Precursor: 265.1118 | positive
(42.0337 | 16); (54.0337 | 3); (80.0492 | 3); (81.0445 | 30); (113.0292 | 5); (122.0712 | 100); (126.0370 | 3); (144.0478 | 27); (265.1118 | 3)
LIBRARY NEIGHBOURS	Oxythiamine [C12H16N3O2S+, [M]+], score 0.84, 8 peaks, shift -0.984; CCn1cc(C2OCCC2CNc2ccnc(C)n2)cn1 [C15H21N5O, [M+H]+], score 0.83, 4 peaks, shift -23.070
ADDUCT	[M]+
FORMULA	C12H17N4OS+
PRECURSOR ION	C12H17N4OS+
CLASS	Organoheterocyclic compounds > Diazines > Pyrimidines and pyrimidine derivatives
NAME	thiamine
SMILES	s1c[n+](Cc2cnc(C)nc2N)c(C)c1CCO
INSTRUMENT	Orbitrap ID-X
COLLISION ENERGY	NCE 15/20/60 merged
